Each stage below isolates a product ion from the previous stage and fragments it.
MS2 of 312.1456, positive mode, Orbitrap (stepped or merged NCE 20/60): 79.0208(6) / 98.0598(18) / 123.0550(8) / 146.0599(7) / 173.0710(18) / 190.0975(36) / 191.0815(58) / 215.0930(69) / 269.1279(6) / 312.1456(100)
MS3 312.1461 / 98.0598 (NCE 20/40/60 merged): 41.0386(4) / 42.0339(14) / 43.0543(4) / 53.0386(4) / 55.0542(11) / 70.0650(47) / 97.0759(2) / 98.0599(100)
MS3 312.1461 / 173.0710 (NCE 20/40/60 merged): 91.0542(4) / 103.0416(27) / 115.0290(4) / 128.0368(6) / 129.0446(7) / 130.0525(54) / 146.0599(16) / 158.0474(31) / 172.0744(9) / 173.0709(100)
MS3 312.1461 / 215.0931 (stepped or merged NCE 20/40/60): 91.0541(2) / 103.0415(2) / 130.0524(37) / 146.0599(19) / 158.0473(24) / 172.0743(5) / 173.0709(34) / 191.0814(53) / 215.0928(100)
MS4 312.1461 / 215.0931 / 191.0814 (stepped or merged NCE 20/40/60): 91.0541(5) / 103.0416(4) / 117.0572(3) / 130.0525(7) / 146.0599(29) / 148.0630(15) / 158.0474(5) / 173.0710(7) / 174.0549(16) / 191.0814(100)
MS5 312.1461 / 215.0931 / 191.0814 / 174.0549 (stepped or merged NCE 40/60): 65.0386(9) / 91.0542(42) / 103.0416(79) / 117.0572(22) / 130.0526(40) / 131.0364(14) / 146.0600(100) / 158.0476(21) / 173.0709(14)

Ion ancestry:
C16H18N5O2+, minus C6H9N3O gives C10H9N2O+
1. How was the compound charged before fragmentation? [M+H]+
2. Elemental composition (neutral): C16H17N5O2
3. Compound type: Benzodiazines
4. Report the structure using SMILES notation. COc1ccc2c(C)nc(Nc3nc(=O)c(C)c(C)[nH]3)nc2c1
